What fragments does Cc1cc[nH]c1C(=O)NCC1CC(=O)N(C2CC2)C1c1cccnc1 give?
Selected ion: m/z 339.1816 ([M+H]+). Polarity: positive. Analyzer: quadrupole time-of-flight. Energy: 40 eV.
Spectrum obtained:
108.045:1.000 "C6H6NO+"; 232.146:0.171 "C13H18N3O+"; 203.119:0.127 "C12H15N2O+"; 146.061:0.092 "C9H8NO+"; 118.066:0.079 "C8H8N+"; 80.050:0.069 "C5H6N+"; 82.066:0.056 "C5H8N+"; 175.088:0.055 "C10H11N2O+"; 119.072:0.049 "C8H9N+"; 130.066:0.040 "C9H8N+"; 149.108:0.034 "C9H13N2+"; 92.050:0.034 "C6H6N+"; 258.125:0.031 "C14H16N3O2+"; 120.081:0.024 "C8H10N+"; 158.061:0.022 "C10H8NO+"
CCS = 185.4
